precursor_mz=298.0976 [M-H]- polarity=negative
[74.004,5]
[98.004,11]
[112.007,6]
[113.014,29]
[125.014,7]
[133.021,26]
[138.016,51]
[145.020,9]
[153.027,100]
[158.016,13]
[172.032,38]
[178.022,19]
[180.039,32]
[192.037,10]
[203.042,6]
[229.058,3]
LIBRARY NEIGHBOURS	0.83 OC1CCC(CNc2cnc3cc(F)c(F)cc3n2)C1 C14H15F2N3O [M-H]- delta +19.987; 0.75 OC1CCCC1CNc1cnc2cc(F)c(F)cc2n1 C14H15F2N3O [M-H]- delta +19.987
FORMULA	C14H13F4N3
RDBE	8
SMILES	c1(F)cc2ncc(NCC3CCCC3(F)F)nc2cc1F
NAME	N-[(2,2-difluorocyclopentyl)methyl]-6,7-difluoroquinoxalin-2-amine
INSTRUMENT	Bruker timsTOF Pro 2
COLLISION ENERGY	60 eV
CCS	162.0
